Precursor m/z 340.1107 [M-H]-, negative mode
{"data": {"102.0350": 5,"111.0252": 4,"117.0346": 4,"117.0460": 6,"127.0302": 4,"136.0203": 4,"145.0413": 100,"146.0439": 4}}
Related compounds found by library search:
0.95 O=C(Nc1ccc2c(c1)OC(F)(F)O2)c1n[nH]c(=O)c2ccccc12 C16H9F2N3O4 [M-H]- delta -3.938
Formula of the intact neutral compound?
C18H16FN3O3
Label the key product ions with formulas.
136.0203 C7H3FNO-, 127.0302 C8H3N2-, 117.0460 C7H5N2-, 111.0252 C6H4FO-
What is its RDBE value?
12
Propose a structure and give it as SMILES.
CC(Cn1ncc2ccccc2c1=O)NC(=O)c1ccc(F)cc1O
Instrument:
Bruker timsTOF Pro 2
Collision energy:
60 eV
Collision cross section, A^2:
176.9
